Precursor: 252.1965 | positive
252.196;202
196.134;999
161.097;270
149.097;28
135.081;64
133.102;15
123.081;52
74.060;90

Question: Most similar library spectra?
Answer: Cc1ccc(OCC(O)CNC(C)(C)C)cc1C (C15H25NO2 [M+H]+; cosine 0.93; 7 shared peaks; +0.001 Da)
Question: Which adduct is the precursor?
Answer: [M+H]+
Question: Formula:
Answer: C15H25NO2
Question: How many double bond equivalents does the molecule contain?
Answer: 4
Question: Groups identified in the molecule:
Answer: alcohol, secondary amine, benzene ring
Question: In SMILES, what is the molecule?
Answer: Cc1cc(C)cc(OCC(O)CNC(C)(C)C)c1
Question: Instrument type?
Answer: Bruker timsTOF Pro 2
Question: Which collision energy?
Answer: 20 eV
Question: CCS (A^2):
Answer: 165.9
